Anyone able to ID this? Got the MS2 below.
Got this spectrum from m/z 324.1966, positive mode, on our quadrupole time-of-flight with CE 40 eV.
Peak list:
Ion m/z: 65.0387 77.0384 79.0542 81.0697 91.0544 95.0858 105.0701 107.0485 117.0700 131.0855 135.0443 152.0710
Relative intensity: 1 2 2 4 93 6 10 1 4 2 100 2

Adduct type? [M+H]+
What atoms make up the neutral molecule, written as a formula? C21H25NO2
Proposed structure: O=C(O)c1cccc(CNC2(Cc3ccccc3)CCCCC2)c1
